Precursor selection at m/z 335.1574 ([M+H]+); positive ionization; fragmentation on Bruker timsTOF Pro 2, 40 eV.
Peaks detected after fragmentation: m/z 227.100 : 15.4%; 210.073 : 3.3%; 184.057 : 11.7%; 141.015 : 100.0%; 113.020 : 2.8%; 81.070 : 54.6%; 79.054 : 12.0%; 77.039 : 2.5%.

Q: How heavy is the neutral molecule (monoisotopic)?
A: 334.1493
Q: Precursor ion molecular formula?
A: C18H21F2N2O2+
Q: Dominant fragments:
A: 227.100 C11H13F2N2O+, 141.015 C7H3F2O+, 81.070 C6H9+
Q: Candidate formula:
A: C18H20F2N2O2
Q: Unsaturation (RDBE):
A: 9
Q: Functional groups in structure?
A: amide, benzene ring, piperazine, aryl fluoride
Q: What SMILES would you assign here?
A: O=C(c1ccc(F)cc1F)N1CCN(C(=O)C2CC=CCC2)CC1
Q: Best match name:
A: 1-(cyclohex-3-ene-1-carbonyl)-4-(2,4-difluorobenzoyl)piperazine
